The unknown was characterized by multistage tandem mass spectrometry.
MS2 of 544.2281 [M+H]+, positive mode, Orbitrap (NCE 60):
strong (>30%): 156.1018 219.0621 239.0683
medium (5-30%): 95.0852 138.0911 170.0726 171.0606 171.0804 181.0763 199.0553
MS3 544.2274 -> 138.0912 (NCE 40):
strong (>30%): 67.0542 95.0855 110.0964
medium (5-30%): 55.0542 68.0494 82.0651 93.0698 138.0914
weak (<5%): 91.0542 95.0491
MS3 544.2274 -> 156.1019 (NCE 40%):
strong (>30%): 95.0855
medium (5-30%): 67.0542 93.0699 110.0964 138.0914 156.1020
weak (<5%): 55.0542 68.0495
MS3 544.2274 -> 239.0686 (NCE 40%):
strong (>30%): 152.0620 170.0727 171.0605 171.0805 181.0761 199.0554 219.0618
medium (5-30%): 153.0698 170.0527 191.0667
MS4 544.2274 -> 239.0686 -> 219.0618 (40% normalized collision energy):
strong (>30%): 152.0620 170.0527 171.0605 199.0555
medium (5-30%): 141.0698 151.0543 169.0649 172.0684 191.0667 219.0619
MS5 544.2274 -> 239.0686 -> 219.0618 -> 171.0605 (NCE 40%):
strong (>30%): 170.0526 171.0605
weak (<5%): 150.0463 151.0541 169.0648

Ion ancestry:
C28H32F6NO3+ -(C20H20F6O2)-> C8H12NO+
C28H32F6NO3+ -(C20H18F6O)-> C8H14NO2+
{"formula": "C28H31F6NO3", "smiles": "CC(c1ccc2ccc(OC3CCC(C(F)(F)F)CC3)c(C(F)(F)F)c2c1)N1C2CCC1CC(C(=O)O)C2", "name": "Autotaxin modulator 1"}
